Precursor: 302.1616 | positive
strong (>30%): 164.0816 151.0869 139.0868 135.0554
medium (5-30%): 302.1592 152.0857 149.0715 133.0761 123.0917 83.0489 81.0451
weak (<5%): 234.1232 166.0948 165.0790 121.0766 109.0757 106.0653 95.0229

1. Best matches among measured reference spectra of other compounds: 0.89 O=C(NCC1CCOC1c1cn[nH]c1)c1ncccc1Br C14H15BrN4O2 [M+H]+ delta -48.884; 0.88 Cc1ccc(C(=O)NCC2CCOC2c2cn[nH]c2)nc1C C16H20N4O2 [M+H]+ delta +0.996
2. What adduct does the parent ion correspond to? [M+H]+
3. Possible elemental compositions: C15H19N5O2 (+1.5 ppm), C10H20ClN9 (+4.3 ppm), C14H24ClN3O2 (-4.6 ppm), C9H24ClN5O4 (+8.8 ppm), C12H23N5O2S (-9.7 ppm); 23 CHNOPSFCl formulas within 10 ppm
4. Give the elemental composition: C15H19N5O2
5. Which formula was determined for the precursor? C15H20N5O2+
6. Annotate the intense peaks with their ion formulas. 164.0816 C8H10N3O+; 151.0869 C8H11N2O+; 135.0554 C7H7N2O+
7. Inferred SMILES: Cc1ncc(C(=O)NCC2CCOC2c2cn[nH]c2)c(C)n1
8. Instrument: Bruker timsTOF Pro 2
9. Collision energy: 20 eV
10. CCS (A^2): 171.6
